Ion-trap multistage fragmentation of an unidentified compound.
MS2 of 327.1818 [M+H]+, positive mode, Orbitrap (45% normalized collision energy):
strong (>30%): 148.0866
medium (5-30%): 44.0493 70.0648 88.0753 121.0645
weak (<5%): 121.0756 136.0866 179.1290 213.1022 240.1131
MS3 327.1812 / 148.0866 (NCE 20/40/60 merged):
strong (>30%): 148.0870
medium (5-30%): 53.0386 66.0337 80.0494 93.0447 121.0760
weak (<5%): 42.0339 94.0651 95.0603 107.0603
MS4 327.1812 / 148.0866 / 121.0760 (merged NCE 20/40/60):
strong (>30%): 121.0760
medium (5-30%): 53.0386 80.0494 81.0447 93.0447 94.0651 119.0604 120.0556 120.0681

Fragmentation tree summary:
C18H23N4O2+, minus C10H13NO2 gives C8H10N3+, minus CHN gives C7H9N2+
- Formula: C18H22N4O2
- Annotated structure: COc1cccc(CC(=O)N(C)C2CN(c3ccc(C)nn3)C2)c1
